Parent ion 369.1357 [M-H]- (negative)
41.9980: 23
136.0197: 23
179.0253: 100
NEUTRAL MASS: 370.1441
FORMULA: C19H19FN4O3
PRECURSOR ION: C19H18FN4O3-
FRAGMENTS: 41.9980 CNO-
GROUPS: amide; benzene ring; piperidine; pyrimidine; aryl fluoride
SMILES: Cn1cccc1C(=O)N1CCC(n2c(=O)[nH]c3ccc(F)cc3c2=O)CC1
INSTRUMENT: Orbitrap ID-X
COLLISION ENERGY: 60% (normalized)
